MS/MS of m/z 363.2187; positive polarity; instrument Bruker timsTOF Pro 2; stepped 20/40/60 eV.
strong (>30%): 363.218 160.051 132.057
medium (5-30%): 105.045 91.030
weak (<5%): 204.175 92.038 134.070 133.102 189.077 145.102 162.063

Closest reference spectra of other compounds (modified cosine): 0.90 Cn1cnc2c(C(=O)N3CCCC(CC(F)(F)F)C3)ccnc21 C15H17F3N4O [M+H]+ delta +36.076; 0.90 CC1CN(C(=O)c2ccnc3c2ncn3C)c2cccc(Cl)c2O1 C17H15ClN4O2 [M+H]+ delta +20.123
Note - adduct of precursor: [M+H]+
Which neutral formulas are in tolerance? C22H26N4O (+2.1 ppm), C21H30O5 (+5.8 ppm), C19H32F2O2S (+6.4 ppm), C16H31ClN4O3 (+8.2 ppm); 36 CHNOPSFCl formulas within 10 ppm
Composition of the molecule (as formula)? C22H26N4O
Report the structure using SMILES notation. Cc1nc2c(C(=O)N3CCC(Cc4ccc(C(C)C)cc4)C3)ccnc2[nH]1
